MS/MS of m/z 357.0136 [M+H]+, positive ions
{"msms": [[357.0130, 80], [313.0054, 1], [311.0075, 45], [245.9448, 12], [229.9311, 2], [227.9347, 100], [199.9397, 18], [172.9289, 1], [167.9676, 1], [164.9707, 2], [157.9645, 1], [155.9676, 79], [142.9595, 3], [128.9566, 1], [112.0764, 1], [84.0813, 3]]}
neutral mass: 356.0056
candidate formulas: C14H13ClN2O3S2 (+2.0 ppm), C10H6F2N8OS2 (-3.0 ppm), C13H2F2N8OS (+6.4 ppm); 168 CHNOPSFCl formulas within 10 ppm
formula: C14H13ClN2O3S2
rdbe: 9
groups: carboxylic acid, amide, pyrrolidine, thiophene, thiazole, aryl chloride
smiles: C(=O)(c1csc(-c2ccc(Cl)s2)n1)N1CCC(C)(C(=O)O)C1
name: 1-[2-(5-chlorothiophen-2-yl)-1,3-thiazole-4-carbonyl]-3-methylpyrrolidine-3-carboxylic acid
instrument: Bruker timsTOF Pro 2
collision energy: stepped 20/40/60 eV
ccs: 179.7
